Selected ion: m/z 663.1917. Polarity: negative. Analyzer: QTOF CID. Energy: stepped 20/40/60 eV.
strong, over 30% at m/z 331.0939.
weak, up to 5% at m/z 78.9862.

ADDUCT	[2M-H]-
FORMULA	C14H18F2N2O3S
SMILES	Cc1ccc(C(=O)NCC2CC(F)(F)C2)cc1NS(C)(=O)=O
